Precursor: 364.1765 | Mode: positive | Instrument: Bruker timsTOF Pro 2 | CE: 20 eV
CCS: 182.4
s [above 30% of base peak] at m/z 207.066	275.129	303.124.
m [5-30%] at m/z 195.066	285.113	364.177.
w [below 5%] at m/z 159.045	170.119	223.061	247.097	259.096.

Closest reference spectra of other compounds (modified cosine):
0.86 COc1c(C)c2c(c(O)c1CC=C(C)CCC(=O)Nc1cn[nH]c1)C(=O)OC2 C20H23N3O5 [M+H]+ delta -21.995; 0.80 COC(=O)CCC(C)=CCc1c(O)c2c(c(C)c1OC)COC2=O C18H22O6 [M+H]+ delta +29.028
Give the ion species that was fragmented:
[M+H]+
Based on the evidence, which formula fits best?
C19H25NO6
Major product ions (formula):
303.124 C17H19O5+, 275.129 C16H19O4+, 207.066 C11H11O4+
Propose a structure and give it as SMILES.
CCONC(=O)CCC(C)=CCc1c(O)c2c(c(C)c1OC)COC2=O
